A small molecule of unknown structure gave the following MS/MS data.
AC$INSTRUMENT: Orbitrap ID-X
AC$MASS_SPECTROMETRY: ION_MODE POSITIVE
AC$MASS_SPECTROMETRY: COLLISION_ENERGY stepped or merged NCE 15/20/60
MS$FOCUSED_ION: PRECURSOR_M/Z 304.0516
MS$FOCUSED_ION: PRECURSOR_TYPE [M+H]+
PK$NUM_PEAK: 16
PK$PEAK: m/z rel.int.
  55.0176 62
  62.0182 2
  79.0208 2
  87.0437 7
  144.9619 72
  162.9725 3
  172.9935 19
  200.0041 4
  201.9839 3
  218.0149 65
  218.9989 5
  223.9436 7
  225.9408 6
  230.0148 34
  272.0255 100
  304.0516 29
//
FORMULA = C11H14ClN3O3S
SMILES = CCSc1ncc(Cl)c(C(=O)NCCC(=O)OC)n1
